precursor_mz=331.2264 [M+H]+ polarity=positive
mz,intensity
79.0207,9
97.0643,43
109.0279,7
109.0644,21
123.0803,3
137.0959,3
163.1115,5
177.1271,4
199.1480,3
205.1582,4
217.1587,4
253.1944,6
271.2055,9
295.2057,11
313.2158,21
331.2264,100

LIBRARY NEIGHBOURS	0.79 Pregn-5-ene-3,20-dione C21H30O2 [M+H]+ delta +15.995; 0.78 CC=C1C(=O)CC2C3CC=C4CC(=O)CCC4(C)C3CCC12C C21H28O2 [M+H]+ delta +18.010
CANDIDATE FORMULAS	C19H32F2S (-0.5 ppm), C21H30O3 (-1.1 ppm), C16H31ClN4O (+1.5 ppm), C14H27FN6O2 (+3.5 ppm), C18H31FO4 (-4.6 ppm); 9 CHNOPSFCl formulas within 5 ppm
FORMULA	C21H30O3
PRECURSOR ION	C21H31O3+
FRAGMENTS	313.2158 C21H29O2+, 109.0644 C7H9O+, 97.0643 C6H9O+
NEUTRAL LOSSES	H2O (water) to 313.2158
NP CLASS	Terpenoids; Steroids; Pregnane steroids
NAME	hydroxyprogesterone
SMILES	CC(=O)C1(O)CCC2C3CCC4=CC(=O)CCC4(C)C3CCC21C
MAIN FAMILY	Hominidae
INSTRUMENT	Orbitrap ID-X
COLLISION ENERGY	20% (normalized)
